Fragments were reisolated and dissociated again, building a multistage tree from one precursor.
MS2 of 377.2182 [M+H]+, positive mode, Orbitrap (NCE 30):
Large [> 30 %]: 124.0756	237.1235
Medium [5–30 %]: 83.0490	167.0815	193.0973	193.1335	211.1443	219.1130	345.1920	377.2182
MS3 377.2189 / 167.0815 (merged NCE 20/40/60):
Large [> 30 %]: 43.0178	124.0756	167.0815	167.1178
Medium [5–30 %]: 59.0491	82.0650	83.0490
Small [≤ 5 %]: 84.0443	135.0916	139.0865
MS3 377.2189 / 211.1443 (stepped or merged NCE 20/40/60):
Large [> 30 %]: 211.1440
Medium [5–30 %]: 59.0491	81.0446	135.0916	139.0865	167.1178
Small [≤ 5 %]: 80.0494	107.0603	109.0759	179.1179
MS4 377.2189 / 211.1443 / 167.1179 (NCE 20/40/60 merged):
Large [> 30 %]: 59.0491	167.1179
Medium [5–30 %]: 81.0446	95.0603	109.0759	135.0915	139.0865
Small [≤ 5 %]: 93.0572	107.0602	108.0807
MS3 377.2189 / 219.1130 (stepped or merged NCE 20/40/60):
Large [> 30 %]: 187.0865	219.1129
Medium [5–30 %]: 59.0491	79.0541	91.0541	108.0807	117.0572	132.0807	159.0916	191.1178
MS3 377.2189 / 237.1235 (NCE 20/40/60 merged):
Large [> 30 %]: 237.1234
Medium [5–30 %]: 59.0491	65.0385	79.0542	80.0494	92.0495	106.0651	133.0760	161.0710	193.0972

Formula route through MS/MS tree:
C19H29N4O4+, minus C11H18N2O2 gives C8H11N2O2+
C19H29N4O4+, minus C8H10N2O2 gives C11H19N2O2+, minus C2H4O gives C9H15N2O+
C19H29N4O4+, minus C7H14N2O2 gives C12H15N2O2+
C19H29N4O4+, minus C7H12N2O gives C12H17N2O3+
Molecular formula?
C19H28N4O4
Putative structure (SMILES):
C1(C)OC(C)Cc2c1nn(CCOC)c2C(=O)NCCc1nc(C)oc1C
